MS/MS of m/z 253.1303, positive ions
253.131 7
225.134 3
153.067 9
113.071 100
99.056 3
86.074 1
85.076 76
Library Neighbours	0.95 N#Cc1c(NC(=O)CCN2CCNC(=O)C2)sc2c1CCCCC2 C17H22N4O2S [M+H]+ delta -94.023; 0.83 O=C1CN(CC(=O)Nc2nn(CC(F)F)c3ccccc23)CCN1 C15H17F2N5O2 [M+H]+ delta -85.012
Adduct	[M+H]+
Candidate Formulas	C11H16N4O3 (+3.1 ppm), C9H18F2N4S (+4.0 ppm), C6H17ClN8O (+6.5 ppm); 10 CHNOPSFCl formulas within 10 ppm
Formula	C11H16N4O3
Precursor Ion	C11H17N4O3+
Rdbe	6
Smiles	Cc1cc(NC(=O)CCN2CCNC(=O)C2)no1
Name	N-(5-methyl-1,2-oxazol-3-yl)-3-(3-oxopiperazin-1-yl)propanamide
Instrument	Bruker timsTOF Pro 2
Collision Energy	20/40/60 eV combined
Ccs	159.3
